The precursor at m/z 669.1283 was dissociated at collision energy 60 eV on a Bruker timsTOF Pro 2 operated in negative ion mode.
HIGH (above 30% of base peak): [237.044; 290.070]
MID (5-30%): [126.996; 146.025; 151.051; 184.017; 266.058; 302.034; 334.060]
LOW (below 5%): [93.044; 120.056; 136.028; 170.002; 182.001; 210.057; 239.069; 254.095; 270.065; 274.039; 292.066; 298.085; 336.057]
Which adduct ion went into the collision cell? [2M-H]-
Which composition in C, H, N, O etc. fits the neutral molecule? C15H14ClN3O4
What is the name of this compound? methyl 5-(2-chloro-5-hydroxybenzoyl)-1H,4H,5H,6H,7H-pyrazolo[4,3-c]pyridine-3-carboxylate
Give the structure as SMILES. COC(=O)c1n[nH]c2c1CN(C(=O)c1cc(O)ccc1Cl)CC2
